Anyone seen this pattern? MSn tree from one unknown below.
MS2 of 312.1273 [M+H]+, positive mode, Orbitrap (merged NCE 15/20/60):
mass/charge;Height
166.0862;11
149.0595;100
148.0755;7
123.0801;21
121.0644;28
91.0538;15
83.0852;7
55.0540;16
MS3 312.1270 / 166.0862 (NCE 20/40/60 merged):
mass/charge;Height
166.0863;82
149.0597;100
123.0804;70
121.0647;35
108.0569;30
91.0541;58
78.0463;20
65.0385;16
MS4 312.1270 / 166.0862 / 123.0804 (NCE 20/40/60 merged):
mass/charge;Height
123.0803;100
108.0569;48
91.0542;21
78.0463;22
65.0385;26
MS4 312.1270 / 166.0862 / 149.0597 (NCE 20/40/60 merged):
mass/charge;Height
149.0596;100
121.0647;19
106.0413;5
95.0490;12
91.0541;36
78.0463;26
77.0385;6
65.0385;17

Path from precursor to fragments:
C15H22NO4S+, minus C6H10O2S gives C9H12NO2+, minus CHNO gives C8H11O+
C15H22NO4S+, minus C6H10O2S gives C9H12NO2+, minus H3N gives C9H9O2+
- What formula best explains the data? C15H21NO4S
- Predicted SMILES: O=C(NS(=O)(=O)C1CCCCC1)c1ccc(OC)cc1C
